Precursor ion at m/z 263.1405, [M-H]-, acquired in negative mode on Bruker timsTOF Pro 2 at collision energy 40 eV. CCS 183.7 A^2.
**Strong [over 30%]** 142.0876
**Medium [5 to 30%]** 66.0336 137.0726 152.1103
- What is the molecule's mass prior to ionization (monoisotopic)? 264.1474
- Determine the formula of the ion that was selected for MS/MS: C14H19N2O3-
- For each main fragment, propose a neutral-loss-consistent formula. 152.1103 C9H14NO-; 142.0876 C7H12NO2-; 137.0726 C7H9N2O-; 66.0336 C4H4N-
- Note: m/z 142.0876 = C7H12NO2-
- The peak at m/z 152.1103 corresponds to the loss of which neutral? C5H5NO2
- Best-fit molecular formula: C14H20N2O3
- Note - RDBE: 6
- Which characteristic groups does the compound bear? carboxylic acid, amide, piperidine
- Proposed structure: O=C(O)CC1CCCCN1C(=O)CCn1cccc1
